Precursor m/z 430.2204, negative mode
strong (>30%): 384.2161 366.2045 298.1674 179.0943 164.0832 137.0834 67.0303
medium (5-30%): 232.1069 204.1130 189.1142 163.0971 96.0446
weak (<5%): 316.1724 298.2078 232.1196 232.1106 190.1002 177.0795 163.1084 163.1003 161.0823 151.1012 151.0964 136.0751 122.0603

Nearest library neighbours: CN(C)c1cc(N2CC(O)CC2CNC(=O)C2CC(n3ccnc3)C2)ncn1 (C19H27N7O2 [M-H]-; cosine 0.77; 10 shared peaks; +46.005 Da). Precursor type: [M+HCOO]-. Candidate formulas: C16H31ClF3N5 (+0.5 ppm), C11H31N9O4S (+0.6 ppm), C19H27N7O2 (-1.1 ppm), C14H33ClFN7S (+8.1 ppm), C16H30F3N3O4 (+8.7 ppm); 47 CHNOPSFCl formulas within 10 ppm. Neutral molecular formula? C19H27N7O2. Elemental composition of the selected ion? C20H28N7O4-. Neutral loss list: CH2O2 (formic acid from the adduct) to 384.2161. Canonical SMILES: CN(C)c1cc(N2CC(O)CC2CNC(=O)C2CC(n3cccn3)C2)ncn1. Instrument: Bruker timsTOF Pro 2. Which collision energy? 40 eV. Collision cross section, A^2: 207.7.
